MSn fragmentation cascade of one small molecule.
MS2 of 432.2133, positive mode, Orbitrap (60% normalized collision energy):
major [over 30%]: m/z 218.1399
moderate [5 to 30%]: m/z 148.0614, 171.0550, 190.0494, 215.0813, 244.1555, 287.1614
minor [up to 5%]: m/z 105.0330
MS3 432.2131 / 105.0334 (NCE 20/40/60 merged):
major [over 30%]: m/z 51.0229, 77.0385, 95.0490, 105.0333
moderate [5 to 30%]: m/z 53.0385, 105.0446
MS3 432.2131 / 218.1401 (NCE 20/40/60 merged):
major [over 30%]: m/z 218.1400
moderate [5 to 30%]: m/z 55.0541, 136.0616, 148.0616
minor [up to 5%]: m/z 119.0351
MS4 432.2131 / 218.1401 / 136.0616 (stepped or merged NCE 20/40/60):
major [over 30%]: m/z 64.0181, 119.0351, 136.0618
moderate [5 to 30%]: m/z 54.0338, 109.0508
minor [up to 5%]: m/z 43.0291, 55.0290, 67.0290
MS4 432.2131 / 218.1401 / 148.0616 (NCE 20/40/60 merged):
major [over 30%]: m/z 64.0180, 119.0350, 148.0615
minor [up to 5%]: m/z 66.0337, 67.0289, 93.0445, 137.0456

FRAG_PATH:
C23H26N7O2+, minus C12H10N2O2 gives C11H16N5+, minus C5H10 gives C6H6N5+
Precursor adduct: [M+H]+. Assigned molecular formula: C23H25N7O2. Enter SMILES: O=C(NCCn1ncc2c(N3CCCCCC3)ncnc21)c1cc(-c2ccccc2)on1.
